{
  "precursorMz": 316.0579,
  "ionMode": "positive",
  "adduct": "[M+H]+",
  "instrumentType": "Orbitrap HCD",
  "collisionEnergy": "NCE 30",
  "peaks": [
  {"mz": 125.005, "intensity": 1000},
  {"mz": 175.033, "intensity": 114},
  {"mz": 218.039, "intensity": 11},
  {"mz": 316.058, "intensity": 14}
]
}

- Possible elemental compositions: C15H13N3OS2 (+2.0 ppm), C10H8F3N7S (-2.5 ppm), C12H6FN7O3 (-3.1 ppm), C20H7F2NO (+3.3 ppm), C13H15FNO3PS (+3.8 ppm); 38 CHNOPSFCl formulas within 5 ppm
- Suggest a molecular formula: C15H13N3OS2
- Major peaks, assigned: 175.033 C9H7N2S+, 125.005 C6H5OS+
- Which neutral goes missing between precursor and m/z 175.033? C6H7NOS
- How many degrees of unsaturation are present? 11
- Suggested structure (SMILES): Cc1ccc(C(=O)NCc2nccnc2-c2ccsc2)s1
